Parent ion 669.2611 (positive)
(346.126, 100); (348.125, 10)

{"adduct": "[2M+Na]+", "neutral_mass": "323.1355", "formula": "C17H22FNO2S", "instrument": "Bruker timsTOF Pro 2", "collision_energy": "40 eV", "ccs": "251.1"}
